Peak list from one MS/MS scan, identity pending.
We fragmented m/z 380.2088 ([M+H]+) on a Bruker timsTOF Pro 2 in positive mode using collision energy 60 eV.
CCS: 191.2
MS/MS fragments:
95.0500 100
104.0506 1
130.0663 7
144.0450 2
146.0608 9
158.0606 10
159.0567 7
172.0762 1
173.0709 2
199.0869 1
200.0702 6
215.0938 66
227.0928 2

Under [M+H]+, neutral M equals 380.2088 - 1.0073 = 379.2015 Da.
Q: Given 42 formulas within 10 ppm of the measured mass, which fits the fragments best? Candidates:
C18H26FN5O3 -1.2 ppm, 99%
C21H25N5O2 +1.8 ppm, 100%
C19H30N3O3P -2.5 ppm, 100%
C20H30ClN3O2 -3.0 ppm, 96%
C18H29N5O2S -7.0 ppm, 99%
Equal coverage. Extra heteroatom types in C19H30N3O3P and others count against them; C21H25N5O2 stands (+1.8 ppm, RDBE 12).
How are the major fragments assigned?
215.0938 C11H11N4O+, loss of C10H15NO
130.0663 C9H8N+, loss of C12H18N4O2
95.0500 C6H7O+, loss of C15H19N5O
Fragment-to-structure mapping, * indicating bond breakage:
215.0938 *c1nnc2n(C)c(=O)c3cc(C)ccc3n12
95.0500 *Cc1ccc(C)o1
Formula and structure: C21H25N5O2; Cc1ccc2c(c1)c(=O)n(C)c1nnc(CN(Cc3ccc(C)o3)C(C)C)n21
